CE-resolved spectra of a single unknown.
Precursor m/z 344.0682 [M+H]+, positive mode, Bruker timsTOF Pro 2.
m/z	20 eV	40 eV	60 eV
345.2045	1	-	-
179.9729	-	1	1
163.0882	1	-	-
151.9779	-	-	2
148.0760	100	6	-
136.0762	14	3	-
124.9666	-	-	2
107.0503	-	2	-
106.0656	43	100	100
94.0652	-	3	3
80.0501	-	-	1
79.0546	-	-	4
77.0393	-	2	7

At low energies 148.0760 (C9H10NO+) dominates the spectrum; 106.0656 (C7H8N+) does so at high energies.
Fragments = 148.0760 C9H10NO+; 136.0762 C8H10NO+; 106.0656 C7H8N+
Formula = C14H12F3N3O2S
Smiles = CC(=O)Nc1ccc(CNC(=O)c2scnc2C(F)(F)F)cc1
